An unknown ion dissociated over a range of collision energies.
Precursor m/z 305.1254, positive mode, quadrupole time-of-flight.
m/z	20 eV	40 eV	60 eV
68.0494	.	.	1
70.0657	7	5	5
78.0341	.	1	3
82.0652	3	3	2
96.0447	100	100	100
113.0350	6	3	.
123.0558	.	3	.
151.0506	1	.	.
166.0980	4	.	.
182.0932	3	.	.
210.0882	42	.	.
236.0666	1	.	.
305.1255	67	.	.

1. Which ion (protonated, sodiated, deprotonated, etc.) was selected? [M+H]+
2. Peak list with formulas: 210.0882 C9H12N3O3+, 96.0447 C5H6NO+
3. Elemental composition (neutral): C14H16N4O4
4. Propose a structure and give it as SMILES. Cc1nn(CC(=O)N2CCC(Oc3ccncc3)C2)c(=O)o1
